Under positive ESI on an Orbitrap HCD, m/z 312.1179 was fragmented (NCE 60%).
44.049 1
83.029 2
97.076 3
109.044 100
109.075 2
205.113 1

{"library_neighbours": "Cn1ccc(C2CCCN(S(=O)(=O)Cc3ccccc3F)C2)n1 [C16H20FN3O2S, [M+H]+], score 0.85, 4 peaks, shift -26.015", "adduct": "[M+H]+", "candidate_formulas": "C12H12F3N7 (0.0 ppm), C14H18FN3O2S (+0.8 ppm), C9H19ClFN7S (+3.5 ppm); 19 CHNOPSFCl formulas within 5 ppm", "formula": "C14H18FN3O2S", "diagnostic_ions": "109.044 = fluorobenzyl", "smiles": "Cc1cc(C)n(CCNS(=O)(=O)Cc2cccc(F)c2)n1"}
